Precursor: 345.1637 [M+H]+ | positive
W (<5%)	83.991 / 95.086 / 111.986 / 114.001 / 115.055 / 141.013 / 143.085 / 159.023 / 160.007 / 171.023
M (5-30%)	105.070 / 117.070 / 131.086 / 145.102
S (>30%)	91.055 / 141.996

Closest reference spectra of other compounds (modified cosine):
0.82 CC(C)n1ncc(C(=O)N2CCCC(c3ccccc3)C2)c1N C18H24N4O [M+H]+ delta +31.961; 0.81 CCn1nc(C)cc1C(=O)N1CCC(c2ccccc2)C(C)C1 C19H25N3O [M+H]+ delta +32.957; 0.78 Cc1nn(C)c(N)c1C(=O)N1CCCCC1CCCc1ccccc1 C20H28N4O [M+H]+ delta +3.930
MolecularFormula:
C19H24N2O2S
Looking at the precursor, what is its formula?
C19H25N2O2S+
Proposed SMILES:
CCC1(CCc2ccccc2)CCCN1C(=O)c1csc(CO)n1
Which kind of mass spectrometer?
Bruker timsTOF Pro 2
CE:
40 eV
Collision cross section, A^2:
175.4
